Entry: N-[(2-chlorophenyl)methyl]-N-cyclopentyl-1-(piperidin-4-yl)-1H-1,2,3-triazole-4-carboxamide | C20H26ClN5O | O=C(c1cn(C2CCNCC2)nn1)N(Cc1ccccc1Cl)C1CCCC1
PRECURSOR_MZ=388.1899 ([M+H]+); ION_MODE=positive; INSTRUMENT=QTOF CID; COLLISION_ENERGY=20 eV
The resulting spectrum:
mz, Abundance, Annotation
82.0659, 0.109, C5H8N+
84.0814, 0.389, C5H10N+
125.0158, 0.152, C7H6Cl+
132.0815, 0.024, C9H10N+
151.0869, 0.023, 
226.1233, 0.070, 
237.0547, 0.073, C10H10ClN4O+
241.1338, 0.025, 
263.0959, 0.144, 
277.1118, 0.046, 
279.1267, 0.085, 
305.1185, 1.000, C15H18ClN4O+
317.1424, 0.024, 
320.1287, 0.358, C15H19ClN5O+
324.2074, 0.044, 
325.2140, 0.027, 
388.1910, 0.732, C20H27ClN5O+
CCS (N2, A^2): 192.2
